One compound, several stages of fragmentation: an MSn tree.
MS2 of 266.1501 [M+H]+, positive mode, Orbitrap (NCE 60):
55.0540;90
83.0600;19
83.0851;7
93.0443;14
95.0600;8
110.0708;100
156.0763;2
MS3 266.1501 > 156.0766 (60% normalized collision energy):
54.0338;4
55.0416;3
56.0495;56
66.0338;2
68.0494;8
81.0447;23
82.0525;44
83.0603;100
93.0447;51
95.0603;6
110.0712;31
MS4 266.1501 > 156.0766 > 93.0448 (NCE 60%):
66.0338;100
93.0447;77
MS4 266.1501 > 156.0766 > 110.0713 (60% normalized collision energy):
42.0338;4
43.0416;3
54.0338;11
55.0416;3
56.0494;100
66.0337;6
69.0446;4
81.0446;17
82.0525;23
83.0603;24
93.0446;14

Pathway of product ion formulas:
C13H20N3O3+ -(C7H10O)-> C6H10N3O2+ -(CH5NO2)-> C5H5N2+
C13H20N3O3+ -(C7H10O)-> C6H10N3O2+ -(CH2O2)-> C5H8N3+
{"formula": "C13H19N3O3", "smiles": "CC1(C)CC(C(=O)NC(Cc2cnc[nH]2)C(=O)O)C1"}
